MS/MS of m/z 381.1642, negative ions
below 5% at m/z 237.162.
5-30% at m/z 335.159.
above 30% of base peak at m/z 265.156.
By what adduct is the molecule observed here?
[M+HCOO]-
MolecularFormula:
C15H23F3N2O3
Identify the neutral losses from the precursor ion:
CH2O2 (formic acid from the adduct) to 335.159
Proposed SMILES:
CC(C)C(=O)N1CCCC1C(=O)N1CCCC1C(O)C(F)(F)F
MS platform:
Bruker timsTOF Pro 2
Which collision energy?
20 eV
Collision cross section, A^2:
179.0
